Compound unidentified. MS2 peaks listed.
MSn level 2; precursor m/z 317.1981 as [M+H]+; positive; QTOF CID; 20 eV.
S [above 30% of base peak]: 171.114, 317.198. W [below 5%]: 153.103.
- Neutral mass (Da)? 316.1899
- formula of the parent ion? C17H25N4O2+
- Note: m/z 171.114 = C8H15N2O2+
- Formula: C17H24N4O2
- RDB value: 8
- Proposed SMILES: NC(=O)CC1(O)CCCN(CCc2nc3ccccc3n2C)C1
